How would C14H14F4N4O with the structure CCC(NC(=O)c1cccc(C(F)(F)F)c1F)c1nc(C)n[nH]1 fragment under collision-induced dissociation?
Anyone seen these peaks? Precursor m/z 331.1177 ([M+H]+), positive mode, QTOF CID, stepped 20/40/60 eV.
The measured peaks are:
strong (>30%): 124.087 [C6H10N3+]
medium (5-30%): 331.118 [C14H15F4N4O+] 96.056 [C4H6N3+] 191.012 [C8H3F4O+] 163.017 [C7H3F4+]
weak (<5%): 208.038 [C8H6F4NO+] 83.060
CCS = 175.1
